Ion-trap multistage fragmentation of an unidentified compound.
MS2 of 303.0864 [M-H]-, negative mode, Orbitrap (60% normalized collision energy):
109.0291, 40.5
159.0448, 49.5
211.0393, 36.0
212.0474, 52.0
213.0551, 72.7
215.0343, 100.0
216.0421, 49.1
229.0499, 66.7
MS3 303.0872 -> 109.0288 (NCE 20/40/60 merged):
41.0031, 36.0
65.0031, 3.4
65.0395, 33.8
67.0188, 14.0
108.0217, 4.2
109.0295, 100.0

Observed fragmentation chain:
C16H15O6- -(C10H10O4)-> C6H5O2-
formula	C16H16O6
class	Organic oxygen compounds > Organooxygen compounds > Ethers
np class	Shikimates and Phenylpropanoids > Isoflavonoids
smiles	OCC1(O)COc2cc(O)ccc2-c2cc(O)c(O)cc2C1
name	(R)-7-(Hydroxymethyl)-7,8-dihydro-6H-dibenzo[b,d]oxocine-3,7,10,11-tetraol
